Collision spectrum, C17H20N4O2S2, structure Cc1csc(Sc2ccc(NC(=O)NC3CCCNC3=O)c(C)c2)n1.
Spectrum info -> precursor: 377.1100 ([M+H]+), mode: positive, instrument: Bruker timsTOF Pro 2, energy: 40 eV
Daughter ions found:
strong (>30%): 70.065 [C4H8N+] 115.087 [C5H11N2O+] 129.979 [C4H4NS2+] 263.031 [C12H11N2OS2+]
medium (5-30%): 86.006 [C3H4NS+] 97.076 [C5H9N2+] 107.073 [C7H9N+] 113.072 [C5H9N2O+] 133.053 141.066 [C6H9N2O2+] 237.052 [C11H13N2S2+] 265.028
Collision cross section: 192.3
